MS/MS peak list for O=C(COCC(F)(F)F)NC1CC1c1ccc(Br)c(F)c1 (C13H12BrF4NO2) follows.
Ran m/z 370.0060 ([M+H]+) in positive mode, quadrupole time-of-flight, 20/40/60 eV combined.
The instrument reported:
<mzs>113.021 122.053 133.045 134.053 186.956 212.971 229.998 241.998</mzs>
<intensities>35 26 30 100 43 38 40 27</intensities>
